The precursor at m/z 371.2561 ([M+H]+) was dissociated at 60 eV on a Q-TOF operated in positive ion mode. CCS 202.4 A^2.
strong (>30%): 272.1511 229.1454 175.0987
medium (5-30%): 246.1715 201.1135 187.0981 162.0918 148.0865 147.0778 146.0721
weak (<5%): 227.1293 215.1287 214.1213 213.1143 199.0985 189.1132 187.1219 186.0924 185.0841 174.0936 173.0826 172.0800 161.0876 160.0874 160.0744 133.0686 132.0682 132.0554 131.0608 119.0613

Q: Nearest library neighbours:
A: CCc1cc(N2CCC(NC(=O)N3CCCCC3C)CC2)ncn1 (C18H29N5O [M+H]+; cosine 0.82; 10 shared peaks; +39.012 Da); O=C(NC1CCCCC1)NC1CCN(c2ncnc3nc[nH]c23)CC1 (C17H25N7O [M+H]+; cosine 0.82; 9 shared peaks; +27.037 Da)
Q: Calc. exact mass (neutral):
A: 370.2481
Q: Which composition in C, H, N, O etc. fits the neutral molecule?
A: C20H30N6O
Q: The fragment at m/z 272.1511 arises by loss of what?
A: C6H13N
Q: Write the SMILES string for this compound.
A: Cc1nn(C)c2nccc(N3CCC(NC(=O)NC4CCCCC4)CC3)c12
